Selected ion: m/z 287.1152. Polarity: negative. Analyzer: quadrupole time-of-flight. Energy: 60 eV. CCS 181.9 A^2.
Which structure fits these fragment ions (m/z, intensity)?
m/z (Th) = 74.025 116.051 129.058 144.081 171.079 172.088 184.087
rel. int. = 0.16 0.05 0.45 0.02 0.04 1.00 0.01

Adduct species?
[M-H]-
neutral_monoisotopic_mass:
288.1222
What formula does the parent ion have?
C14H15N4O3-
Q: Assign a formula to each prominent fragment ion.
172.088 C10H10N3-; 74.025 C2H4NO2-
Formula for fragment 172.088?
C10H10N3-
Neutral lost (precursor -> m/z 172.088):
C4H5NO3
Any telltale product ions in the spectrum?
74.025 = glycinate
Give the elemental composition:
C14H16N4O3
Rings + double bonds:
9
Functional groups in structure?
carboxylic acid; amide; benzene ring
Structure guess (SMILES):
Cc1nc(-c2ccccc2C)n(CC(=O)NCC(=O)O)n1
